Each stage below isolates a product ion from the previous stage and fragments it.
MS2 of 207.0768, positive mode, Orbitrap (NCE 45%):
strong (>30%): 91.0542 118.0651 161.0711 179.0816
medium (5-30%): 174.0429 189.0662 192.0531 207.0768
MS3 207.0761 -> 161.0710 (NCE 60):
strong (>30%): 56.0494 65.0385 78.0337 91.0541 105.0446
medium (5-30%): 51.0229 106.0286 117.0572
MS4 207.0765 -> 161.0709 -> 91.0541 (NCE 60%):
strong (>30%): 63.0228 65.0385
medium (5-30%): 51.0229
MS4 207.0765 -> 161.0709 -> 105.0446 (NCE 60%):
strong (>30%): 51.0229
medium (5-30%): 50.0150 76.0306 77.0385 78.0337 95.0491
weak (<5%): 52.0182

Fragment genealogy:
C10H11N2O3+ -(CH2O2)-> C9H9N2O+ -(C3H4O)-> C6H5N2+
1. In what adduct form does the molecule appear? [M+H]+
2. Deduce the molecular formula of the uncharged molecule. C10H10N2O3
3. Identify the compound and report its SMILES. O=C(O)c1cccc(N2CCNC2=O)c1
